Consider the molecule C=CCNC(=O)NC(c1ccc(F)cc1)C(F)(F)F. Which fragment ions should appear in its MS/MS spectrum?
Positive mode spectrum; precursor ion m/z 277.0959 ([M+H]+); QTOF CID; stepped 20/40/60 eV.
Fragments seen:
127.0365 999
177.0330 451 C8H5F4+
277.0966 260 C12H13F4N2O+
98.0223 83 C2H3F3N+
174.0535 59
257.0910 40 C12H12F3N2O+
124.0565 37
107.0303 26
101.0207 21
